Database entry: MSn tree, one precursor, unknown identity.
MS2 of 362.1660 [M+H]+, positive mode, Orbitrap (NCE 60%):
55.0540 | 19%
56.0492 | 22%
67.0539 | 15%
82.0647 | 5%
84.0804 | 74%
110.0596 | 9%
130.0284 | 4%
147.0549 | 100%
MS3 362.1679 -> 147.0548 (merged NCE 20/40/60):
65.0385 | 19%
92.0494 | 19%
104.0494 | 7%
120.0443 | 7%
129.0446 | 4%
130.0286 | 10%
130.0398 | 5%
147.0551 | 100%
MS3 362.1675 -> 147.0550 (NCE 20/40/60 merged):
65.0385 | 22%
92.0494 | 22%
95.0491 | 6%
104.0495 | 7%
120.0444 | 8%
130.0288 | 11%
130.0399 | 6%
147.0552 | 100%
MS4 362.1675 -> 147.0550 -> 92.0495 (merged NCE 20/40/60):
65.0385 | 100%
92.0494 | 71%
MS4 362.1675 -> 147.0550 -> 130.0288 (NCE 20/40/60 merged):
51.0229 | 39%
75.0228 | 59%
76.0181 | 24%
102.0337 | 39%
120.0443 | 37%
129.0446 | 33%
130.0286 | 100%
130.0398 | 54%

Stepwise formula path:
C19H22F2N3O2+ -(C11H15F2NO)-> C8H7N2O+ -(C2HNO)-> C6H6N+
C19H22F2N3O2+ -(C11H15F2NO)-> C8H7N2O+ -(H3N)-> C8H4NO+
{"formula": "C19H21F2N3O2", "smiles": "O=C(CC1CC(F)(F)C1)N1CCC(n2cnc3ccccc3c2=O)CC1"}
